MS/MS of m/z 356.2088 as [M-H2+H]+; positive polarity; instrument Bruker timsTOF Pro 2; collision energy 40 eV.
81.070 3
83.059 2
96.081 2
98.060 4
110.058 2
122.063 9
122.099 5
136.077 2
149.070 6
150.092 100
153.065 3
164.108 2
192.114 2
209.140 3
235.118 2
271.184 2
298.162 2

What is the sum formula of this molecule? C19H27N5O2
Formula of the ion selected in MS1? C19H26N5O2+
Unsaturation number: 9
What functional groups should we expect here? amide, lactam, imidazole
Tentative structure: CCn1c(C)cc(C(=O)NCC2CC(=O)N(C)C2c2nccn2C)c1C
